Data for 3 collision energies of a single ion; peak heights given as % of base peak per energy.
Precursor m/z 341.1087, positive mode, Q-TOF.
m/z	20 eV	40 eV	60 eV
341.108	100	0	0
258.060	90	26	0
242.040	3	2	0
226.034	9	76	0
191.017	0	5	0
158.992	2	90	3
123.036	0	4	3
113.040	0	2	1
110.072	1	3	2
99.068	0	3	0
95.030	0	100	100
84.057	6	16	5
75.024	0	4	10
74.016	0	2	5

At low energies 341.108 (C14H18FN4O3S+) dominates the spectrum; 95.030 (C6H4F+) does so at high energies.
Adduct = [M+H]+
Formula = C14H17FN4O3S
Smiles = COC1CC(c2nncn2C)N(S(=O)(=O)c2cccc(F)c2)C1
